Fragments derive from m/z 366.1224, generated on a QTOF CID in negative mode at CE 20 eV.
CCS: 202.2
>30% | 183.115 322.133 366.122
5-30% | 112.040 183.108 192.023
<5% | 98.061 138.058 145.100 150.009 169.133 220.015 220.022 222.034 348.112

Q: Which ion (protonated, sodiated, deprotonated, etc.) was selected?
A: [M-H]-
Q: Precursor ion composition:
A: C17H21ClN3O4-
Q: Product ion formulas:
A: 348.112 C17H19ClN3O3-; 322.133 C16H21ClN3O2-; 192.023 C10H7ClNO-; 183.115 C9H15N2O2-; 169.133 C9H17N2O-; 112.040 C5H6NO2-
Q: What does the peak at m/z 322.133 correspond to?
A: C16H21ClN3O2-
Q: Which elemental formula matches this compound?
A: C17H22ClN3O4
Q: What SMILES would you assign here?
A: C1C(=O)N(c2ccccc2Cl)CC1C(=O)N(CCN(C)C)CC(=O)O
Q: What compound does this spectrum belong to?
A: 2-{1-[1-(2-chlorophenyl)-5-oxopyrrolidin-3-yl]-N-[2-(dimethylamino)ethyl]formamido}acetic acid
